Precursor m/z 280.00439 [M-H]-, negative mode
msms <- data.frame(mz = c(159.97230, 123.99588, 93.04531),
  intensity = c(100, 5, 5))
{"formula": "C12H9Cl2N3O", "fragments": "159.97230 C6H4Cl2N-; 123.99588 C6H3ClN-; 93.04531 C5H5N2-", "smiles": "O=C(Nc1cccnc1)Nc1cc(Cl)ccc1Cl", "instrument": "Orbitrap ID-X, MSn scans merged into one pseudo-MS2", "collision_energy": "merged NCE 15/20/40/60"}
